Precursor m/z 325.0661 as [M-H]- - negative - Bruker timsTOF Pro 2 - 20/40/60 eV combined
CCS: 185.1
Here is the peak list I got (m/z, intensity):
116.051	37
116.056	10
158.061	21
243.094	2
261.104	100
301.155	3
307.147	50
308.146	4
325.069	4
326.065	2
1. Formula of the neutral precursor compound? C17H14N2O3S
2. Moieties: amide, benzene ring, indole
3. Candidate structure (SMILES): O=C(NC1CS(=O)(=O)c2ccccc21)c1cc2ccccc2[nH]1
4. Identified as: N-(1,1-dioxo-2,3-dihydro-1lambda6-benzothiophen-3-yl)-1H-indole-2-carboxamide
